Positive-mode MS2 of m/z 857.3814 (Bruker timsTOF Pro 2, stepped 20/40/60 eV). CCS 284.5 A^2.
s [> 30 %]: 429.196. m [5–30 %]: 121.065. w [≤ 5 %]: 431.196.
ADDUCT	[2M+H]+
NEUTRAL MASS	428.1882
FORMULA	C22H28N4O3S
FRAGMENTS	121.065 C8H9O+
DIAGNOSTIC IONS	121.065 = methoxybenzyl
SMILES	COc1ccc(CN(C(=O)c2sc(-c3cnn(C)c3)nc2C)C(CO)C(C)C)cc1
